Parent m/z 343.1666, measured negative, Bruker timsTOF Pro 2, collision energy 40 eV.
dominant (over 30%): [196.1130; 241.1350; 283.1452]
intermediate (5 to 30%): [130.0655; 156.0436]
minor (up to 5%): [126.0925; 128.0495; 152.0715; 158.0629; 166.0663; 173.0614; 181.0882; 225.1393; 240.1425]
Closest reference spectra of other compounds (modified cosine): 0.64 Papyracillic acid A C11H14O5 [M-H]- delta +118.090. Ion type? [M-H]-. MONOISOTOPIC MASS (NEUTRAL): 344.1736. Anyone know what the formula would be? C19H24N2O4. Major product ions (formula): 283.1452 C17H19N2O2-, 241.1350 C15H17N2O-, 196.1130 C14H14N-. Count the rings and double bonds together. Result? 9. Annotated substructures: ester, amide, methoxy, benzene ring, piperidine. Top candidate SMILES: COC(=O)C1(NC(=O)C2CCN(C(C)=O)CC2)CCc2ccccc21.
